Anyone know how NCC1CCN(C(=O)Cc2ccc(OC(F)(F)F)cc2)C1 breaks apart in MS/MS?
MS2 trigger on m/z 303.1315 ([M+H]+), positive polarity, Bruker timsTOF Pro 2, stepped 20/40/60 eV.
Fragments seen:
+++, >30%: 303.132 / 175.037 / 84.081. ++, 5-30%: 101.108 / 109.045 / 68.995. +, <5%: 83.029 / 274.106 / 286.104.
